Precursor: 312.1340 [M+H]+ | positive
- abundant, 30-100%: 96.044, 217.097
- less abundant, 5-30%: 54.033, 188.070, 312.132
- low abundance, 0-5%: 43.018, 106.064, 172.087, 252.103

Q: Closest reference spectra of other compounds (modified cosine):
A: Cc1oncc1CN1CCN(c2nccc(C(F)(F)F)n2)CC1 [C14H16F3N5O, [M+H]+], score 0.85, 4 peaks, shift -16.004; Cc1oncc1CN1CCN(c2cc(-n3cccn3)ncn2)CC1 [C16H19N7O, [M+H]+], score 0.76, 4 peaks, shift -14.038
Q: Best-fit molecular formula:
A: C17H17N3O3
Q: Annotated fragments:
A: 217.097 C12H13N2O2+, 188.070 C11H10NO2+, 96.044 C5H6NO+, 54.033 C3H4N+
Q: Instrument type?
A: Orbitrap ID-X
Q: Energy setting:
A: NCE 20%
